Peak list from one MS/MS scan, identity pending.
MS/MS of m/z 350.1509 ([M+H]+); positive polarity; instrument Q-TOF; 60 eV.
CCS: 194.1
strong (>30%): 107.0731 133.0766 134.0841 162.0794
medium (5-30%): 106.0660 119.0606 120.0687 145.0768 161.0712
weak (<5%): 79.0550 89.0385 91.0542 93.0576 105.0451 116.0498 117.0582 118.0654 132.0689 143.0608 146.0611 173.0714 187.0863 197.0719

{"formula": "C20H19N3O3", "name": "1-(4-methylphenyl)-3-[(2-oxo-1,2,3,4-tetrahydroquinolin-6-yl)amino]pyrrolidine-2,5-dione", "smiles": "Cc1ccc(N2C(=O)CC(Nc3ccc4c(c3)CCC(=O)N4)C2=O)cc1"}
